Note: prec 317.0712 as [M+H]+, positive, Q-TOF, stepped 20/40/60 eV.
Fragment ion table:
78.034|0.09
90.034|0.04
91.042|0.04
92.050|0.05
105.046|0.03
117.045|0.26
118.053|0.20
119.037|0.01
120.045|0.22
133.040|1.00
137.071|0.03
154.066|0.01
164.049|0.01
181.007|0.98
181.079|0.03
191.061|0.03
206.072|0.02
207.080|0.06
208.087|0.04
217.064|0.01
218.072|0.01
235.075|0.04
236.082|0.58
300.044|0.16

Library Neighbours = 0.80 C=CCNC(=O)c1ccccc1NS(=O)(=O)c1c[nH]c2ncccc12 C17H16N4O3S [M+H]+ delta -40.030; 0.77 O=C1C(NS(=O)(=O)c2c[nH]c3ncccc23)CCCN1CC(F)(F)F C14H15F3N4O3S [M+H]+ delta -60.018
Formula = C14H12N4O3S
Smiles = NC(=O)c1ccccc1NS(=O)(=O)c1c[nH]c2ncccc12
Name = 2-{1H-pyrrolo[2,3-b]pyridine-3-sulfonamido}benzamide
